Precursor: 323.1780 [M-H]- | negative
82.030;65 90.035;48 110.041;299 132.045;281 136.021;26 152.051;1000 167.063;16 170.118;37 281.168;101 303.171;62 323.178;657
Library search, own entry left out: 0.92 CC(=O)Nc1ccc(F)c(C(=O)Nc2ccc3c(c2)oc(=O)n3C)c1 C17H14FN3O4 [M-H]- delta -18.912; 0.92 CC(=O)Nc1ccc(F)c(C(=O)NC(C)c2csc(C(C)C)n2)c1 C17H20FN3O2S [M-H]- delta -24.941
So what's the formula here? C17H25FN2O3
Translate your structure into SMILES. CC(=O)Nc1ccc(F)c(C(=O)NCC(C)(O)CCC(C)C)c1
Which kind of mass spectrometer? Bruker timsTOF Pro 2
Collision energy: 20/40/60 eV combined
Collision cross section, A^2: 180.7
